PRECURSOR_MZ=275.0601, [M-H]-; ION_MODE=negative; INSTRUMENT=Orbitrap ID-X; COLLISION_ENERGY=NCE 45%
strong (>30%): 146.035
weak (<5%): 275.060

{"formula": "C12H12N4O2S", "smiles": "O=C(Nc1nnc(C2CCOC2)s1)c1cccnc1"}
